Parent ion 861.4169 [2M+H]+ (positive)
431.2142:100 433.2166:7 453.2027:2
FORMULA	C27H27FN2O2
RDBE	15
INSTRUMENT	Bruker timsTOF Pro 2
COLLISION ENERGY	20 eV
CCS	294.0
